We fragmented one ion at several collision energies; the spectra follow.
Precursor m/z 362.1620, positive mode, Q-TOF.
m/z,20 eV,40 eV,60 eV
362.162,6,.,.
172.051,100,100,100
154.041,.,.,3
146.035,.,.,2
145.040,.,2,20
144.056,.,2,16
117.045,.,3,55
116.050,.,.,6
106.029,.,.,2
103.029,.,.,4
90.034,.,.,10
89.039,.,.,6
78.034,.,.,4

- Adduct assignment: [M+H]+
- What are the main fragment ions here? 172.051 C9H6N3O+; 145.040 C8H5N2O+; 144.056 C8H6N3+; 117.045 C7H5N2+; 90.034 C6H4N+
- Which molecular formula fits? C20H19N5O2
- Deduced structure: c1ccn(-c2ncccc2C(=O)NC2CCN(c3ccc(C)cc3)C2=O)n1
